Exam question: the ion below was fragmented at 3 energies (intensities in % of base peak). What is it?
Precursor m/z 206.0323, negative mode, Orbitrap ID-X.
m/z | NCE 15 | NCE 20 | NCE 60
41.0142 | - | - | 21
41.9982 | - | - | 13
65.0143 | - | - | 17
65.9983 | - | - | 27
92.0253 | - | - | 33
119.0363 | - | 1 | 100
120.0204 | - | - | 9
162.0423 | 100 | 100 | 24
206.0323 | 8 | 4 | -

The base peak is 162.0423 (C6H4N5O-) when the collision energy is low and 119.0363 (C5H3N4-) when it is high.
adduct	[M-H]-
fragments	162.0423 C6H4N5O-, 119.0363 C5H3N4-, 41.9982 CNO-
formula	C7H5N5O3
np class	Alkaloids / Pseudoalkaloids / pteridine alkaloids
name	pterin-6-carboxylic acid
smiles	n1c(N)[nH]c2ncc(C(=O)O)nc2c1=O
reported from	Capsicum annuum
